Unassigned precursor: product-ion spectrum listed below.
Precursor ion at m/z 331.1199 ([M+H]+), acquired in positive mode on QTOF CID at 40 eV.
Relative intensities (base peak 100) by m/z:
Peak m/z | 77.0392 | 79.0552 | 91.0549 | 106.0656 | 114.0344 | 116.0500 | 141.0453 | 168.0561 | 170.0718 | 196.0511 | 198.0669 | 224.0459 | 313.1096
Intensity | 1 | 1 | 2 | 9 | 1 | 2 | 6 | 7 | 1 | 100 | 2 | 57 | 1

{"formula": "C19H14N4O2", "name": "3-[(5-cyanopyrazin-2-yl)oxy]-N-(4-methylphenyl)benzamide", "smiles": "Cc1ccc(NC(=O)c2cccc(Oc3cnc(C#N)cn3)c2)cc1"}
